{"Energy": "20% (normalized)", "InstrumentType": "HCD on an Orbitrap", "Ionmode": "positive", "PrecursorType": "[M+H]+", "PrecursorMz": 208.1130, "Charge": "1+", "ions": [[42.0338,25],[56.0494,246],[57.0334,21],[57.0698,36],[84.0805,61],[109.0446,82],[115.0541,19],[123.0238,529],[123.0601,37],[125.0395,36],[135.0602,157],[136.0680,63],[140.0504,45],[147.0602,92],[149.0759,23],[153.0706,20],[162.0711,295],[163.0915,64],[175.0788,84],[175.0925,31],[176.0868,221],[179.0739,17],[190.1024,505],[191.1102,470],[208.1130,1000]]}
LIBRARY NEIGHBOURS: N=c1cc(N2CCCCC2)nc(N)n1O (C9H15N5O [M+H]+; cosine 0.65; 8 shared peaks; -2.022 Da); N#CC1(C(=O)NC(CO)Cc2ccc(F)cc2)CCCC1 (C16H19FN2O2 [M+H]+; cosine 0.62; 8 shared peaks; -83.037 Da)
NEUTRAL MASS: 207.1059
CANDIDATE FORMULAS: C12H14FNO (-1.1 ppm), C15H13N (+4.5 ppm)
FORMULA: C12H14FNO
PRECURSOR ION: C12H15FNO+
FRAGMENTS: 191.1102 C12H14FN+, 190.1024 C12H13FN+, 162.0711 C10H9FN+
SMILES: CC(=Cc1ccc(F)cc1)C(CC)=NO
